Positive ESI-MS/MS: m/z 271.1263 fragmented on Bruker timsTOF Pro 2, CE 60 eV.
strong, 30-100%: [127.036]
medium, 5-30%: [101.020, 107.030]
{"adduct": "[M+H]+", "formula": "C13H16F2N2O2", "precursor_ion": "C13H17F2N2O2+", "smiles": "COC1CC(C(N)=O)N(Cc2ccc(F)c(F)c2)C1", "name": "(2S,4S)-1-[(3,4-difluorophenyl)methyl]-4-methoxypyrrolidine-2-carboxamide"}
